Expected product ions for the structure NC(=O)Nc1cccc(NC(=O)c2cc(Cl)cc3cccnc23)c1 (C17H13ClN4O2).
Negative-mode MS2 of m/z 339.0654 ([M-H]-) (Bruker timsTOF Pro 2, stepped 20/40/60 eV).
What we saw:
339.0664 / 100.0 (C17H12ClN4O2-)
322.0414 / 12.9 (C17H9ClN3O2-)
296.0600 / 67.5 (C16H11ClN3O-)
176.0461 / 22.8 (C8H6N3O2-)
162.0115 / 7.6 (C9H5ClN-)
133.0410 / 67.7 (C7H5N2O-)
CCS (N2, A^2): 184.2
